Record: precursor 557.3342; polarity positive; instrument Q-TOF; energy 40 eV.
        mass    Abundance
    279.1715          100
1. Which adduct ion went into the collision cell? [2M+H]+
2. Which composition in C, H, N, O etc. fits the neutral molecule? C15H22N2O3
